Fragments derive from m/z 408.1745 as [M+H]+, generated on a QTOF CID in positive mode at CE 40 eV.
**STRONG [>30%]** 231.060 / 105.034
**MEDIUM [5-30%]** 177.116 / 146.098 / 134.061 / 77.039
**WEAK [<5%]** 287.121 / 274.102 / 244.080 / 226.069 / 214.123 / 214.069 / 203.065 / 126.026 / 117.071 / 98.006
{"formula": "C23H25N3O2S", "smiles": "Cc1ccccc1C1CN(Cc2csc(CNC(=O)c3ccccc3)n2)CCO1"}
